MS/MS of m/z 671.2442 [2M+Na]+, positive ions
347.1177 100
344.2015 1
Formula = C16H18F2N2O3
Precursor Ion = C32H36F4N4NaO6+
Instrument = Bruker timsTOF Pro 2
Collision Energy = 20/40/60 eV combined
Ccs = 243.7
